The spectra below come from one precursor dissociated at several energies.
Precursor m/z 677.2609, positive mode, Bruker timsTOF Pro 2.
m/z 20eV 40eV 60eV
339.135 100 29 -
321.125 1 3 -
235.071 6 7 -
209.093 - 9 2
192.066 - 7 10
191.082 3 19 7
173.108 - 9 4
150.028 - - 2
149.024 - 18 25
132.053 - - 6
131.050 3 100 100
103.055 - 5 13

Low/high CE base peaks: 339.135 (C19H19N2O4+) / 131.050 (C9H7O+).
1. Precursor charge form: [2M+H]+
2. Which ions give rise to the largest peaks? 339.135 C19H19N2O4+, 192.066 C10H10NO3+, 191.082 C10H11N2O2+, 149.024 C8H5O3+, 131.050 C9H7O+, 103.055 C8H7+
3. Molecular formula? C19H18N2O4
4. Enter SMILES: O=C1CC(c2ccccc2)N(C(=O)c2ccc(C(=O)O)cc2)CCN1
